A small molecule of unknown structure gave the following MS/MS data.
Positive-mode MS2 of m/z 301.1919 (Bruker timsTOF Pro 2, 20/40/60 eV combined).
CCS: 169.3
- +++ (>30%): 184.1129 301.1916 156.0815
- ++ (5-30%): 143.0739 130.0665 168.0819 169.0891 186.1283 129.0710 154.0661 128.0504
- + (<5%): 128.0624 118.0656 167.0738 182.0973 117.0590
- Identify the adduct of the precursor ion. [M+H]+
- Molecule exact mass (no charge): 300.1838
- Seeing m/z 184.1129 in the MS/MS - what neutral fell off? C5H11NO2
- What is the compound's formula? C18H24N2O2
- Functional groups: carboxylic acid, tertiary amine, benzene ring, indole, piperidine
- Structure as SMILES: O=C(O)CCCCN1CCCCC1c1cc2ccccc2[nH]1
